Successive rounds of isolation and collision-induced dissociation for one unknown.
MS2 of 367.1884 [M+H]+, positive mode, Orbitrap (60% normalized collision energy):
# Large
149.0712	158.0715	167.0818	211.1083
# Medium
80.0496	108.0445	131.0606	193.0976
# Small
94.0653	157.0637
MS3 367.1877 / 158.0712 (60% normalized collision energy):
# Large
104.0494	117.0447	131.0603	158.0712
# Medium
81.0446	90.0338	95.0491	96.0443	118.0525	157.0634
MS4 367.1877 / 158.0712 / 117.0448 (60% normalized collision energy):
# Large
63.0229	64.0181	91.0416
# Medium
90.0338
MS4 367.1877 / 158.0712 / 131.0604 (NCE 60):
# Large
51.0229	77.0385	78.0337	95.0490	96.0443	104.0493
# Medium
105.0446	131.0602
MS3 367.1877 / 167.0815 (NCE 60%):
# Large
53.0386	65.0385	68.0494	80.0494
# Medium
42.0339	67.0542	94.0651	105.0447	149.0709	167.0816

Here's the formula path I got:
C19H23N6O2+, minus C10H15N3O2 gives C9H8N3+, minus C2H3N gives C7H5N2+
C19H23N6O2+, minus C10H15N3O2 gives C9H8N3+, minus CHN gives C8H7N2+
C19H23N6O2+, minus C11H12N4 gives C8H11N2O2+
1. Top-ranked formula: C19H22N6O2
2. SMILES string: CC1Cc2c(C(=O)NCc3cccnc3-n3ccnc3)nn(C)c2C(C)O1
